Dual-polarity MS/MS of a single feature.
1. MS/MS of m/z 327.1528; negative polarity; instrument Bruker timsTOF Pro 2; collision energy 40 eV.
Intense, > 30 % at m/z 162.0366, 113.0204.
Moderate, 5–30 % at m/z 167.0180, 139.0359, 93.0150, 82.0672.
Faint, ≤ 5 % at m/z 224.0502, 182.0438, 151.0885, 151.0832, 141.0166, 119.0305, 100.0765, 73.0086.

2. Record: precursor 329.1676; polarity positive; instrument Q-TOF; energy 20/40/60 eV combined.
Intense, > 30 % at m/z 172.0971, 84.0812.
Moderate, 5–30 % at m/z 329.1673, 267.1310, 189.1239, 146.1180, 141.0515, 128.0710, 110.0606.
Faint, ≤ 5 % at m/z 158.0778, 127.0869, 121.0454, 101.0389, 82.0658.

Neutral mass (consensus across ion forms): 328.1601 from 327.1528 as [M-H]-; 328.1603 from 329.1676 as [M+H]+
Top-ranked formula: C16H22F2N2O3. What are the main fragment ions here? from the [M+H]+ precursor, 189.1239 C8H17N2O3+; 172.0971 C8H14NO3+; 146.1180 C7H16NO2+; 128.0710 C6H10NO2+; 84.0812 C5H10N+. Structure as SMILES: CC(NC(=O)N1CCCC(OCCO)C1)c1cccc(F)c1F.
